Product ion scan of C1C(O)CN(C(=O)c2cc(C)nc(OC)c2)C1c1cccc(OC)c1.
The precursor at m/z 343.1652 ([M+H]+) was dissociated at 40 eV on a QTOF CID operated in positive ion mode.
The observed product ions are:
peaks = {120.0442: 7, 122.0602: 15, 123.0681: 51, 124.0758: 42, 136.0397: 10, 144.0564: 13, 150.0551: 49, 152.0701: 13, 159.0563: 10, 159.0804: 11, 174.0921: 7, 181.0977: 11, 191.0820: 26, 192.1024: 12, 209.0927: 100, 343.1651: 41}
CCS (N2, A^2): 177.8
